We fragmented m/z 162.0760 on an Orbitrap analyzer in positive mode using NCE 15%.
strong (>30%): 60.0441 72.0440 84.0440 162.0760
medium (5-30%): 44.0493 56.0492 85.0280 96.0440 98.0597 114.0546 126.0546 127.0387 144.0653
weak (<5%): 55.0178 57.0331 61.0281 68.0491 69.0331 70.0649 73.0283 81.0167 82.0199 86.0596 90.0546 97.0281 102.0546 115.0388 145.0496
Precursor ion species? [M+H-H2O]+. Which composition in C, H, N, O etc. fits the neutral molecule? C6H13NO5. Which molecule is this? Kanosamine. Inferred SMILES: C(O)C(O)C(O)C(N)C(O)C=O.
